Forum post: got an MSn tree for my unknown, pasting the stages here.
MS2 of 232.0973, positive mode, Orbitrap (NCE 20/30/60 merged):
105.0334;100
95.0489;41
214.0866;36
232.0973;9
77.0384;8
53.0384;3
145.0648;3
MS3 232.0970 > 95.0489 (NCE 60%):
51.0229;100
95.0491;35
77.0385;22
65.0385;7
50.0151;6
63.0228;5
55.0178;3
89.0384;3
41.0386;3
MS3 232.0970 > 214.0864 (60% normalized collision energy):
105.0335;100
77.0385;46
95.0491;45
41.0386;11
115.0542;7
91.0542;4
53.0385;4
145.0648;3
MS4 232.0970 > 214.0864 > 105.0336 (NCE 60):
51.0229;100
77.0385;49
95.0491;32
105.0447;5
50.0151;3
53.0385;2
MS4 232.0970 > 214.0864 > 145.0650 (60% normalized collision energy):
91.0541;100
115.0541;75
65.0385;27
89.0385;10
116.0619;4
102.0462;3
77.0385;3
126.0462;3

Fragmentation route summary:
C13H14NO3+ -(C7H7NO2)-> C6H7O+
C13H14NO3+ -(H2O)-> C13H12NO2+ -(C6H7NO)-> C7H5O+
C13H14NO3+ -(H2O)-> C13H12NO2+ -(C3H3NO)-> C10H9O+
{"adduct": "[M+H]+", "formula": "C13H13NO3", "smiles": "O=C(c1ccccc1)N1CC2CC1(C(=O)O)C2"}
